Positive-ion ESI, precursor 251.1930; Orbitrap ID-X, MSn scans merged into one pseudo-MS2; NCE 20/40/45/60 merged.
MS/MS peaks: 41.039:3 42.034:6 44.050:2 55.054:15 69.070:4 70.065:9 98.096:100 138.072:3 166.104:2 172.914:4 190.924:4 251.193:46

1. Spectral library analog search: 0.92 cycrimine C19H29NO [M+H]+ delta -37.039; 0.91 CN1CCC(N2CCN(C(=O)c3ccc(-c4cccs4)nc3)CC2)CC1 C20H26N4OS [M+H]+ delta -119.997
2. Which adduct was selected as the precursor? [M+H-2H2O]+
3. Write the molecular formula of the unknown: C13H27BN2O4
4. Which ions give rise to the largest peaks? 98.096 C6H12N+; 70.065 C4H8N+; 69.070 C5H9+; 55.054 C4H7+; 42.034 C2H4N+
5. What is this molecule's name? Arginase inhibitor 1
6. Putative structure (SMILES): NC(CCCCB(O)O)(CCN1CCCCC1)C(=O)O
